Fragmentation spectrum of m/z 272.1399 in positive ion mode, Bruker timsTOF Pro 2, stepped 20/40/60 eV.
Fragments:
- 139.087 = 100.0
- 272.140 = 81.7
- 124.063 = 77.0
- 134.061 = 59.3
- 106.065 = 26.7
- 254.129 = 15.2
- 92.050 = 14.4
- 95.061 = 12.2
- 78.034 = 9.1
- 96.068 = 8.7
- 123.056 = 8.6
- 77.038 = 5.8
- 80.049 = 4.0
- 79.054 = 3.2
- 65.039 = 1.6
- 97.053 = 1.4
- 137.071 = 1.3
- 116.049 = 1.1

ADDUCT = [M+H]+
NEUTRAL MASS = 271.1321
PRECURSOR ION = C15H18N3O2+
FRAGMENTS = 254.129 C15H16N3O+; 139.087 C7H11N2O+; 134.061 C8H8NO+; 124.063 C6H8N2O+; 106.065 C7H8N+; 95.061 C5H7N2+; 92.050 C6H6N+; 78.034 C5H4N+
NEUTRAL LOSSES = H2O (water) to 254.129
FORMULA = C15H17N3O2
RDBE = 9
GROUPS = amide, methoxy, pyridine
SMILES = COc1ccc(C)nc1NC(=O)CCc1cccnc1
NAME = N-(3-methoxy-6-methylpyridin-2-yl)-3-(pyridin-3-yl)propanamide
